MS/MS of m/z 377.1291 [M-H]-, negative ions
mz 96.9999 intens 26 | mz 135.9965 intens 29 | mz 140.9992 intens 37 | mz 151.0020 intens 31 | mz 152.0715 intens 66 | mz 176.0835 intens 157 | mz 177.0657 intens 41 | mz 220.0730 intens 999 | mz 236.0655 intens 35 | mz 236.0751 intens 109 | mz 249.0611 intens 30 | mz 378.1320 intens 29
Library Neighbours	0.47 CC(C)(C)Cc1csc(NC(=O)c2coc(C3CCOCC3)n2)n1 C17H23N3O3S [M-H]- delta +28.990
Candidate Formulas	C17H22N4O4S (+0.5 ppm), C11H25Cl2FN6O3 (+3.8 ppm), C16H25Cl2FN4O (-6.8 ppm), C13H24ClN6O3P (+7.3 ppm); 122 CHNOPSFCl formulas within 10 ppm
Formula	C17H22N4O4S
Fragments	177.0657 C9H9N2O2-, 152.0715 C8H10NO2-
Rdbe	9
Groups	amide, tertiary amine, morpholine, thiazole
Smiles	O=C(Nc1nc(CN2CCOCC2)cs1)c1coc(C2CCOCC2)n1
Instrument	Bruker timsTOF Pro 2
Collision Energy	60 eV
Ccs	205.9
